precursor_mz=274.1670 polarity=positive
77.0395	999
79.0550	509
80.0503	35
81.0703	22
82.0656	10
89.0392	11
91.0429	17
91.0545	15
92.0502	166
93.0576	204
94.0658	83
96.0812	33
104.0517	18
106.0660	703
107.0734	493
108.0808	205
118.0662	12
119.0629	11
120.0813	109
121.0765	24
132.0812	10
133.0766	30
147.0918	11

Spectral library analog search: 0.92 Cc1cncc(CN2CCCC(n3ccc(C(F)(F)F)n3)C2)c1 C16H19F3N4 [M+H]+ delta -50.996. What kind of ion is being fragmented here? [M+H]+. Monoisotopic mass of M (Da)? 273.1590. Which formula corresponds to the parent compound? C14H19N5O. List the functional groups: alcohol, tertiary amine, pyridine, pyrrolidine. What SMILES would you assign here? Cc1cncc(CN2CCC(O)(Cn3ccnn3)C2)c1. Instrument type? Bruker timsTOF Pro 2. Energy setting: 60 eV. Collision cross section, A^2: 159.0.
